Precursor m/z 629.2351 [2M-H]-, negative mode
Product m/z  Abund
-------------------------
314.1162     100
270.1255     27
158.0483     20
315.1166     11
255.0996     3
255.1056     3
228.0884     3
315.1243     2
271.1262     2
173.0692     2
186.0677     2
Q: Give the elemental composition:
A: C16H17N3O4
Q: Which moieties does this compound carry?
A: carboxylic acid; amide; methoxy; benzene ring; pyrazole
Q: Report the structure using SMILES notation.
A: n1c(CNC(=O)C2CC2C(=O)O)ccn1-c1ccc(OC)cc1
Q: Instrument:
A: Bruker timsTOF Pro 2
Q: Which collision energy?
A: 20/40/60 eV combined
Q: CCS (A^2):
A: 239.3
